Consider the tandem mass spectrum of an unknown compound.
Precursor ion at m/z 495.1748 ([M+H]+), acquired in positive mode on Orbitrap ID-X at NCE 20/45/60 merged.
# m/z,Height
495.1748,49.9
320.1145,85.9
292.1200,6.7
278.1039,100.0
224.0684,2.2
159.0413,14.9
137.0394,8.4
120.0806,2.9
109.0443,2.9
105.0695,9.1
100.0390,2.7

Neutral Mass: 494.1678
Precursor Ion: C25H22F3N6O2+
Fragments: 320.1145 C17H14N5O2+, 278.1039 C15H12N5O+
Formula: C25H21F3N6O2
Rdbe: 17
Groups: amide, methoxy, benzene ring, pyrazole, trifluoromethyl
Smiles: COc1ccc(-c2cc3c4nnc(CCC(=O)NCc5ccccc5C(F)(F)F)n4ccn3n2)cc1
